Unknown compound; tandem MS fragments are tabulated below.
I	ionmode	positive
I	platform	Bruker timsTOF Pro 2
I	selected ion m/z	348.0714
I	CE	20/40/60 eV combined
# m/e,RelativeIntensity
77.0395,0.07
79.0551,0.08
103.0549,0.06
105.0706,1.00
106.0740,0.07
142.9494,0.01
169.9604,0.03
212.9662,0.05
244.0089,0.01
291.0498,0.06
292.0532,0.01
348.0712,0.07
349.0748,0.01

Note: [M+H]+ assumed; M = 348.0714 - 1.0073 = 347.0641 Da.
The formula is C16H18BrN3O (+2.3 ppm, RDBE 9).
MS2 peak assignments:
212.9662 C7H6BrN2O+, loss of C9H13N
105.0706 C8H9+, loss of C8H10BrN3O
103.0549 C8H7+, loss of C8H12BrN3O
79.0551 C6H7+, loss of C10H12BrN3O
77.0395 C6H5+, loss of C10H14BrN3O; phenyl
Fragment-to-structure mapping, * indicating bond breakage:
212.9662 *C(=O)Nc1ccc(Br)c(C)n1
105.0706 *Cc1ccc(C)cc1
103.0549 *Cc1ccc(C)cc1
79.0551 *c1ccc(*)cc1
Solution: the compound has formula C16H18BrN3O and SMILES Cc1ccc(CN(C)C(=O)Nc2ccc(Br)c(C)n2)cc1.
